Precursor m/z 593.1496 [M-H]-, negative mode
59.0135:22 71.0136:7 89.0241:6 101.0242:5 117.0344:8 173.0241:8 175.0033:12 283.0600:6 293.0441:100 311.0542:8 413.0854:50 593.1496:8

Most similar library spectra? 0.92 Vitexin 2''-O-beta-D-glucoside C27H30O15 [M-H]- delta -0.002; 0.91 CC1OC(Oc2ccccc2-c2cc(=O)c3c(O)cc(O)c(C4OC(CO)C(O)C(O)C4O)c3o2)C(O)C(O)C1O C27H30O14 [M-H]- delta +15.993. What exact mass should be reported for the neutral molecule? 594.1585. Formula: C27H30O15. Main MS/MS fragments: 413.0854 C21H17O9-, 311.0542 C17H11O6-, 293.0441 C17H9O5-, 283.0600 C16H11O5-, 101.0242 C4H5O3-, 89.0241 C3H5O3-, 71.0136 C3H3O2-, 59.0135 C2H3O2-. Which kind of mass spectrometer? Orbitrap ID-X. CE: stepped or merged NCE 20/30/60.
